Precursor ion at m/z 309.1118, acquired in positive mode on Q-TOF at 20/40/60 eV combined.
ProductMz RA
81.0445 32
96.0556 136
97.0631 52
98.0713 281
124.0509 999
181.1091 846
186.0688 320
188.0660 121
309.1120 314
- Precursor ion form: [M+H]+
- Proposed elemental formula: C14H17ClN4O2
- Translate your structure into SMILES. CC(CNC(=O)Nc1ccn(C)n1)Oc1ccc(Cl)cc1
